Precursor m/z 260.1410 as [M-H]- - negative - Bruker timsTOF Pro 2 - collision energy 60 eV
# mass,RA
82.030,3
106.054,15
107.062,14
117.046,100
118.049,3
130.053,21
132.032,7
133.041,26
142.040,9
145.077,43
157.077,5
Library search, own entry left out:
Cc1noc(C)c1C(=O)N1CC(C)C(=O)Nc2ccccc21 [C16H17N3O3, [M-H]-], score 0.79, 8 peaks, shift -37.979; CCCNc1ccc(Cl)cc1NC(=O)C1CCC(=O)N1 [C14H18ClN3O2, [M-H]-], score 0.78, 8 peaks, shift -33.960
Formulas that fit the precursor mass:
C14H19N3O2 (+2.1 ppm), C12H24NO3P (-4.2 ppm), C9H19F4N3O (+7.1 ppm); 8 CHNOPSFCl formulas within 10 ppm
Which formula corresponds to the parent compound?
C14H19N3O2
Fragment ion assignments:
145.077 C9H9N2-; 133.041 C7H5N2O-; 130.053 C8H6N2-; 117.046 C7H5N2-; 106.054 C6H6N2-
Structure, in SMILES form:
CCCNc1ccccc1NC(=O)C1CCC(=O)N1
